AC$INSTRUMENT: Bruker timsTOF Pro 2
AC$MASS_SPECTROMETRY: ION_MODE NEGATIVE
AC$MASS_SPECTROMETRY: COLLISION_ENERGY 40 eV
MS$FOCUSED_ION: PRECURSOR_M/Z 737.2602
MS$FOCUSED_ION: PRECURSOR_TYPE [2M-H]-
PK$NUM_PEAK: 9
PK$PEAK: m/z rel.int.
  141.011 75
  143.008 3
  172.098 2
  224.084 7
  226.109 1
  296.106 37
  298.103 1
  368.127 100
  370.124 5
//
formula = C18H24ClNO5
groups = carboxylic acid, amide, benzene ring, aryl chloride
smiles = C1CC(N(CCC(=O)O)C(=O)C(C)Oc2ccc(Cl)c(C)c2)CCO1
name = 3-[2-(4-chloro-3-methylphenoxy)-N-(oxan-4-yl)propanamido]propanoic acid
